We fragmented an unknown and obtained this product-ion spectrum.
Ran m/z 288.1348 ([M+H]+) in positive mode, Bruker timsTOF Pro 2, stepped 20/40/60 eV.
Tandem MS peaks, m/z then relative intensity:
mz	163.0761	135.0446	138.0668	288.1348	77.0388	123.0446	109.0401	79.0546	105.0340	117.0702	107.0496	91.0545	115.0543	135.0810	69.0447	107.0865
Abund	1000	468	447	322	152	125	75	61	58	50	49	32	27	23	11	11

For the [M+H]+ case the neutral comes to 288.1348 - 1.0073 = 287.1275 Da.
For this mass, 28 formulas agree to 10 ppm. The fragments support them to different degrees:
C15H17N3O3 +1.9 ppm, 100%
C9H18N7O2P +5.4 ppm, 100%
C8H14FN9O2 +7.2 ppm, 100%
Candidate C15H17N3O3 preferred (+1.9 ppm, RDBE 9); candidates such as C9H18N7O2P achieve the same coverage only with more heteroatom kinds.
Sub-formulas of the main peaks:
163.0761 C10H11O2+, loss of C5H7N3O
138.0668 C6H8N3O+, loss of C9H10O2
135.0446 C8H7O2+, loss of C7H11N3O
123.0446 C7H7O2+, loss of C8H11N3O
109.0401 C5H5N2O+, loss of C10H13NO2
79.0546 C6H7+, loss of C9H11N3O3
77.0388 C6H5+, loss of C9H13N3O3; phenyl
Annotated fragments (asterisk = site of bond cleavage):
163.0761 *Cc1ccc2c(c1)OCCCO2
138.0668 *CNc1nccc(OC)n1
109.0401 *c1nccc(OC)n1
Solution: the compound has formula C15H17N3O3 and SMILES COc1ccnc(NCc2ccc3c(c2)OCCCO3)n1.
